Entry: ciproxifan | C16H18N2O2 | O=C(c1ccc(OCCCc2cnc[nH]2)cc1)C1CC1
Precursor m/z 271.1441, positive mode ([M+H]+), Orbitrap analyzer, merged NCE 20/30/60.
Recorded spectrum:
intense (>30%): 109.076; 81.045. moderate (5-30%): 271.145; 82.065. faint (<5%): 121.028; 82.052; 163.075.
